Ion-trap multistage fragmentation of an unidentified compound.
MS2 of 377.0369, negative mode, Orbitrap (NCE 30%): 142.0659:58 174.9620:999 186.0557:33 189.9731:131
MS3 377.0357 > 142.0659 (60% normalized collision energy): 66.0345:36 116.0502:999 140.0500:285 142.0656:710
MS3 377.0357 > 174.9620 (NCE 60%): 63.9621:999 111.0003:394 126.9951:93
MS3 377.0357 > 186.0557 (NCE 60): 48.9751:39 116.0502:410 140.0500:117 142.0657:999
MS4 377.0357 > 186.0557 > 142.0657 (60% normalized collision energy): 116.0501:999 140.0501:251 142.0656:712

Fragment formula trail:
C17H14ClN2O4S- -(C7H6ClNO4S)-> C10H8N-
C17H14ClN2O4S- -(C11H10N2O2)-> C6H4ClO2S-
C17H14ClN2O4S- -(C6H6ClNO2S)-> C11H8NO2- -(CO2)-> C10H8N-
Adduct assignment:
[M-H]-
Molecular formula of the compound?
C17H15ClN2O4S
Connectivity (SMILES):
Clc1ccc(S(=O)(=O)NC(Cc2c[nH]c3ccccc23)C(=O)O)cc1
